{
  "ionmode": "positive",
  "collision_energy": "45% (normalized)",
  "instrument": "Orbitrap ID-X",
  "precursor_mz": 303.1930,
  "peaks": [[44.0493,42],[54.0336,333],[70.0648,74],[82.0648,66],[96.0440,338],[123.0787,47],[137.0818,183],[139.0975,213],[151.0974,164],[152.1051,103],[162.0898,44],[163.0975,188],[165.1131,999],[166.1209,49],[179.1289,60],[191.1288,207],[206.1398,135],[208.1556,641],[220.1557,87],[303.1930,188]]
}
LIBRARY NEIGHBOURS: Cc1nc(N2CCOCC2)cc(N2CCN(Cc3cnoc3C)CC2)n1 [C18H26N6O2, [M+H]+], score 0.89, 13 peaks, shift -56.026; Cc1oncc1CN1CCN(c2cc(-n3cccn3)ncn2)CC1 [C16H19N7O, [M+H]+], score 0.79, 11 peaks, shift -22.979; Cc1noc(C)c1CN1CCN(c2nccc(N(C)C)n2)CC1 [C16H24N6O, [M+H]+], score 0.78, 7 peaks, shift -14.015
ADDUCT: [M+H]+
NEUTRAL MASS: 302.1855
CANDIDATE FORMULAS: C17H25F3O (-0.1 ppm), C15H22N6O (+0.7 ppm), C15H30N2S2 (+2.3 ppm); 8 CHNOPSFCl formulas within 5 ppm
FORMULA: C15H22N6O
GROUPS: tertiary amine; piperazine; pyrimidine
SMILES: CCNc1nccc(N2CCN(Cc3cnoc3C)CC2)n1
NAME: N-ethyl-4-{4-[(5-methyl-1,2-oxazol-4-yl)methyl]piperazin-1-yl}pyrimidin-2-amine
